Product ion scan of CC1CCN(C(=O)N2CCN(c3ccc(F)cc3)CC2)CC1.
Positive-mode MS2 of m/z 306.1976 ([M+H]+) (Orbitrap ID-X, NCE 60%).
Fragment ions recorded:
> 30 % | 55.0539, 83.0851
5–30 % | 126.0909, 84.0803
≤ 5 % | 97.0643, 69.0695, 98.0960
